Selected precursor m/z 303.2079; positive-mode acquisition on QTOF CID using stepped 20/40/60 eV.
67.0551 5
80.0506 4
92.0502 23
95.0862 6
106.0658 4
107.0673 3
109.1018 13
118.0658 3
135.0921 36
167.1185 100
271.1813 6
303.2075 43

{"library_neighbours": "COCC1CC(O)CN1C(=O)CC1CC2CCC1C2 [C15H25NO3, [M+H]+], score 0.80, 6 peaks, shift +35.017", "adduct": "[M+H]+", "neutral_mass": "302.1994", "candidate_formulas": "C16H31O3P (-1.5 ppm), C18H26N2O2 (+4.0 ppm), C15H30N2O2S (-7.2 ppm), C13H24F2N6 (-8.0 ppm), C23H26 (-9.4 ppm); 13 CHNOPSFCl formulas within 10 ppm", "formula": "C18H26N2O2", "groups": "amide, methoxy, pyridine", "smiles": "COCCN(Cc1ccccn1)C(=O)CC1CC2CCC1C2", "name": "2-{bicyclo[2.2.1]heptan-2-yl}-N-(2-methoxyethyl)-N-[(pyridin-2-yl)methyl]acetamide"}
